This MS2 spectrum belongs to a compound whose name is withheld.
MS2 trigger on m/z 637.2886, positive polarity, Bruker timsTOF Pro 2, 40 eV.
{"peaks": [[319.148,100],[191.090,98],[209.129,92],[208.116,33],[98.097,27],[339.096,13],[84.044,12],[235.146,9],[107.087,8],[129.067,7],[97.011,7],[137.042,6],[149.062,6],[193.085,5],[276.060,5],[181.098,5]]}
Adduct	[2M+H]+
Formula	C17H22N2O2S
Smiles	O=C1CCC(C(=O)N2CCCCCC2C=Cc2cccs2)N1
